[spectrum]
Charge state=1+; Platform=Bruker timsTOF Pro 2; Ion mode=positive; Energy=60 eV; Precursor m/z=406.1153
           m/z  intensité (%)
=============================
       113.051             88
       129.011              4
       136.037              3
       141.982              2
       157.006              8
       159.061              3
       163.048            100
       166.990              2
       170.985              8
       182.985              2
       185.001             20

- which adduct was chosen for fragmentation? [M+H]+
- Proposed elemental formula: C17H19ClF3N3O3
- Assign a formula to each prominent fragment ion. 185.001 C8H6ClO3+, 163.048 C6H6F3N2+
- Canonical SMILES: COc1cc(C(=O)NC(c2cnn(C)c2)C(F)(F)F)cc(Cl)c1OC(C)C
